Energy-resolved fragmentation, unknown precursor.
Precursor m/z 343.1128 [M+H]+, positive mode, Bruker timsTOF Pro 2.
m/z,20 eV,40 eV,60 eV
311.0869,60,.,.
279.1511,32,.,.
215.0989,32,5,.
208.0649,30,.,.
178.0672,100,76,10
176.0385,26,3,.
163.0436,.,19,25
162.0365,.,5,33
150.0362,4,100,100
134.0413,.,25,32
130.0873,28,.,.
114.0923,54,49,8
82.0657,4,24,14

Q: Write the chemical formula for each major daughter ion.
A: 311.0869 C14H16FN2O3S+; 208.0649 C7H14NO4S+; 163.0436 C6H11O3S+; 134.0413 C8H5FN+; 130.0873 C6H12NO2+; 114.0923 C6H12NO+; 82.0657 C5H8N+
Q: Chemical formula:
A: C15H19FN2O4S
Q: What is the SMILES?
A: COCC1CC(OC)CN1S(=O)(=O)c1c[nH]c2cccc(F)c12
Q: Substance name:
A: 4-fluoro-3-{[(2S,4S)-4-methoxy-2-(methoxymethyl)pyrrolidin-1-yl]sulfonyl}-1H-indole
